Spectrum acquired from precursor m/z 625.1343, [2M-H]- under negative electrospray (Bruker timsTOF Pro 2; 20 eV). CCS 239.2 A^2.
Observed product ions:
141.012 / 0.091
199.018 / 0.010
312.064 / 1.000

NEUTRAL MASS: 313.0717
PRECURSOR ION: C28H31Cl2N2O10-
FRAGMENTS: 312.064 C14H15ClNO5-, 141.012 C7H6ClO-
FORMULA: C14H16ClNO5
RDBE: 7
GROUPS: carboxylic acid, amide, benzene ring, morpholine, aryl chloride
SMILES: Cc1c(Cl)cccc1OCC(=O)N1CCOCC1C(=O)O
